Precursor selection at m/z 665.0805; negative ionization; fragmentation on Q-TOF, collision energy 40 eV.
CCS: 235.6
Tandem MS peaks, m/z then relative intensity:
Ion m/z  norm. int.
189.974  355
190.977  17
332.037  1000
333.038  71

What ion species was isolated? [2M-H]-
MONOISOTOPIC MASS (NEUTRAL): 333.0438
Identify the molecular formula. C13H16ClNO5S
Propose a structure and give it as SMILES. O=C(O)C1(CNS(=O)(=O)c2cccc(Cl)c2)CCOCC1
Compound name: 4-[(3-chlorobenzenesulfonamido)methyl]oxane-4-carboxylic acid
